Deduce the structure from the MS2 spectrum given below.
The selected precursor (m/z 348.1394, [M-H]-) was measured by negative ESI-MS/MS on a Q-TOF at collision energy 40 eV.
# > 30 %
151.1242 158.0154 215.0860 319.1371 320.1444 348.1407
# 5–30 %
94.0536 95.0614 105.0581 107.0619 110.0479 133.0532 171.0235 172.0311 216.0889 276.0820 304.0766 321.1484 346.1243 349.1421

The [M-H]- assignment implies a neutral mass of 348.1394 + 1.0073 = 349.1467 Da.
Elemental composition C17H23N3O3S (+1.9 ppm, RDBE 8), picked from 61 formulas within 10 ppm.
Annotated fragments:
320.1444 C16H22N3O2S-, loss of carbon monoxide (CO)
319.1371 C16H21N3O2S-, loss of CHO
215.0860 C9H15N2O2S-, loss of C8H7NO
171.0235 C6H7N2O2S-, loss of C11H15NO
158.0154 C5H6N2O2S-, loss of C12H16NO
151.1242 C9H15N2-, loss of C8H7NO3S
94.0536 C5H6N2-, loss of C12H16NO3S
Assign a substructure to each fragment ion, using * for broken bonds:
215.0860 *S(=O)(=O)c1c(C)nn(CC(C)C)c1C
171.0235 *Cn1nc(C)c(S(*)(=O)=O)c1C
158.0154 *n1nc(C)c(S(*)(=O)=O)c1C
151.1242 *c1c(C)nn(CC(C)C)c1C
Answer: C17H23N3O3S, C1OCc2cc(NS(=O)(=O)c3c(C)nn(CC(C)C)c3C)ccc21
